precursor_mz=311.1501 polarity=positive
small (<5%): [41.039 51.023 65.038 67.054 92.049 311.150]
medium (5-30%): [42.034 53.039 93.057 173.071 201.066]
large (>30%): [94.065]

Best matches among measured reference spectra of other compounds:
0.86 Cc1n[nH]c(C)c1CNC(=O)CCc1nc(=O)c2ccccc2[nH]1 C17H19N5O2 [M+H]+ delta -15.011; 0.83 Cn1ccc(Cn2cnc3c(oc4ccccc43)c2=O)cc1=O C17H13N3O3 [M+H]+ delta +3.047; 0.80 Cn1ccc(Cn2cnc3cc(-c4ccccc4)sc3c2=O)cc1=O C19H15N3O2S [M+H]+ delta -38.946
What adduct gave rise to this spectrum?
[M+H]+
Assigned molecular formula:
C17H18N4O2
Putative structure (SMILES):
n1c(CCC(=O)NCc2cccn2C)[nH]c2ccccc2c1=O
Instrument:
Orbitrap ID-X, MSn scans merged into one pseudo-MS2
Energy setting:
merged NCE 15/20/40/60
